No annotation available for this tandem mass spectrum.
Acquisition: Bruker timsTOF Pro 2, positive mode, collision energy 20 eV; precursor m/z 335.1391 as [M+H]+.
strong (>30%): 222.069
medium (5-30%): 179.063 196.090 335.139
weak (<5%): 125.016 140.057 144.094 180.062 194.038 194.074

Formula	C15H19ClN6O
Groups	urea; benzene ring; piperidine; aryl chloride
Smiles	Cn1nnc(CNC(=O)N2CCC(c3cccc(Cl)c3)CC2)n1
